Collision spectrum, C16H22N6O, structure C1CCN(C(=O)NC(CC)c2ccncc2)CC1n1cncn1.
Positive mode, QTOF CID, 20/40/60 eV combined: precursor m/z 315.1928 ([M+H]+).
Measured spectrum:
**30-100%** 84.082 [C5H10N+] 163.087 [C9H11N2O+] 315.194 [C16H23N6O+]
**5-30%** 79.043 [C5H5N+] 134.048 [C5H4N5+] 153.114 [C7H13N4+] 179.094 [C8H11N4O+] 246.161 [C14H20N3O+]
Collision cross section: 172.4
